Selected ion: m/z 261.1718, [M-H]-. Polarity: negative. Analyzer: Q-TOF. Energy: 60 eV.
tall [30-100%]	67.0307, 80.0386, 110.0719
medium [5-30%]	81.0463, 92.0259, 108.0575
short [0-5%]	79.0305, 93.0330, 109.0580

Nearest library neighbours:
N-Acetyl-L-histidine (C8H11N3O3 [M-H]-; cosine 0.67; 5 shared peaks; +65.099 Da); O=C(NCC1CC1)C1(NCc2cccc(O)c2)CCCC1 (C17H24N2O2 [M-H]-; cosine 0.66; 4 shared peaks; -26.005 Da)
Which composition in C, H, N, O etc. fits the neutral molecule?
C14H22N4O
Major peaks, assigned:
110.0719 C5H8N3-, 108.0575 C5H6N3-, 92.0259 C4H2N3-, 80.0386 C4H4N2-, 67.0307 C3H3N2-
Enter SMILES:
CN(Cc1cc[nH]n1)C(=O)NCC1(C2CC2)CCC1
Best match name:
3-[(1-cyclopropylcyclobutyl)methyl]-1-methyl-1-[(1H-pyrazol-3-yl)methyl]urea
